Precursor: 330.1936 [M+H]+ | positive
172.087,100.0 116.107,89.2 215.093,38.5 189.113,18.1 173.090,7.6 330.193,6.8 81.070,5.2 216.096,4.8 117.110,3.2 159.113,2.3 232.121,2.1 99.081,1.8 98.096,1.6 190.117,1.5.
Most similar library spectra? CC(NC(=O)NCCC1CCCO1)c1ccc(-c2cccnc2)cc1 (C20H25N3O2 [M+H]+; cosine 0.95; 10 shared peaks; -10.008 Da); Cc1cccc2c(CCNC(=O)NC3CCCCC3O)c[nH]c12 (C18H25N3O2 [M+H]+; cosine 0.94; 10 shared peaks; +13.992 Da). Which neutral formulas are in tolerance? C17H23N5O2 (+3.5 ppm), C9H28ClN9S (-4.2 ppm), C14H24F5N3 (-8.2 ppm), C22H23N3 (-8.7 ppm); 24 CHNOPSFCl formulas within 10 ppm. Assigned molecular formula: C17H23N5O2. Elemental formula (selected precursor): C17H24N5O2+. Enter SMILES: CC(NC(=O)NC1(CO)CCCC1)c1cccc(-n2cncn2)c1. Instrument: Bruker timsTOF Pro 2. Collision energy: 20 eV. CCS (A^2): 175.4.
